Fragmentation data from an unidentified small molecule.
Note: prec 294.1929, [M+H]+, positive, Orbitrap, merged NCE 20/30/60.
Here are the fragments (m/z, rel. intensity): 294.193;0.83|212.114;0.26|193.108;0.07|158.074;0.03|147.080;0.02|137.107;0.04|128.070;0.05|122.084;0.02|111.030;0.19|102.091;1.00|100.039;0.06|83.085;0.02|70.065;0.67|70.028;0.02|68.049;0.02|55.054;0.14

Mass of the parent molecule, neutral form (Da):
293.1852
Formula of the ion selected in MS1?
C14H24N5O2+
Write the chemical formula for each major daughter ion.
212.114 C8H14N5O2+; 193.108 C9H13N4O+; 128.070 C6H10NO2+; 111.030 C3H3N4O+; 102.091 C5H12NO+; 100.039 C4H6NO2+; 70.065 C4H8N+; 55.054 C4H7+
m/z 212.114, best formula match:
C8H14N5O2+
Interpret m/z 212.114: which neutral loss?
C6H10
Key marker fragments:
70.065 = pyrrolinium (proline/pyrrolidine immonium)
Assigned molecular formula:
C14H23N5O2
Determine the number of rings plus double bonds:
6
What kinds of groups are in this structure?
methoxy, urea, pyrrolidine
Any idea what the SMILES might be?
n1c(NC(=O)N2CCC(OC)C2)ncn1C1CCCCC1
